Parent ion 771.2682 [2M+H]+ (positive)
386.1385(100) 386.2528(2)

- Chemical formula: C16H23N3O6S
- Instrument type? Bruker timsTOF Pro 2
- CE: 40 eV
- Collision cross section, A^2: 238.4
